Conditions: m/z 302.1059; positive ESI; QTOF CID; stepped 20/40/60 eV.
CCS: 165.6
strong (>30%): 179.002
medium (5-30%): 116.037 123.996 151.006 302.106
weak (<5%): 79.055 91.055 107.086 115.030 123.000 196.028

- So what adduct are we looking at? [M+H-H2O]+
- Which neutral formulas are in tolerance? C16H18ClN3O2 (+1.4 ppm), C11H18FN5O3S (-7.1 ppm), C19H14FN3O (-9.1 ppm); 56 CHNOPSFCl formulas within 10 ppm
- Based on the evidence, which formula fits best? C16H18ClN3O2
- Assign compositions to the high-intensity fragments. 179.002 C8H4ClN2O+; 151.006 C7H4ClN2+; 116.037 C7H4N2+; 107.086 C8H11+
- Key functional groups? amide, alcohol, pyridine, pyrazole, aryl chloride
- Connectivity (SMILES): c1(C(=O)NCC2(C3(O)CCC3)CC2)cnn2cccc(Cl)c12
